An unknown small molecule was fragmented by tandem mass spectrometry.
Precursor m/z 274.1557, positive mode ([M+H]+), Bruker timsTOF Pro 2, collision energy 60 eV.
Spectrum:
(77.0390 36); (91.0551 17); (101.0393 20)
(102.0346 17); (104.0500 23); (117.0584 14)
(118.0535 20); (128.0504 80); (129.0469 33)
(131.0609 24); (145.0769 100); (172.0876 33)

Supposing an [M+H]+ ion, M works out to 274.1557 - 1.0073 = 273.1484 Da.
Note: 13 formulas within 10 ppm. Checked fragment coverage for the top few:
C8H19N9S 0.0 ppm, 26%
C12H20FN3O3 -1.6 ppm, 21%
C15H19N3O2 +2.6 ppm, 92%
C10H20ClN7 +5.7 ppm, 21%
C8H16FN9O +8.2 ppm, 85%
Note: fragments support C15H19N3O2 best. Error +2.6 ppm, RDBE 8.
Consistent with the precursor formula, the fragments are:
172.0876 C10H10N3+, loss of C5H10O2
131.0609 C8H7N2+, loss of C7H13NO2
129.0469 C8H5N2+, loss of C7H15NO2
77.0390 C6H5+, loss of C9H15N3O2; phenyl
Each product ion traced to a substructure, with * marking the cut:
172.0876 *CCN(*)c1ncnc2ccccc12
131.0609 *c1ncnc2ccccc12
129.0469 *c1ncnc2ccccc12
What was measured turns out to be COCCC1COCCN1c1ncnc2ccccc12, i.e. C15H19N3O2.
